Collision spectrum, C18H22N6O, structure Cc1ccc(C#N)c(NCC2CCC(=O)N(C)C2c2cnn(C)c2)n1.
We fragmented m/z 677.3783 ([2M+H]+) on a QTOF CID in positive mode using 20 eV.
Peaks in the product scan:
high: m/z 339.1934 [C18H23N6O+]
mid: m/z 194.1298 [C10H16N3O+], 206.1275 [C11H16N3O+]
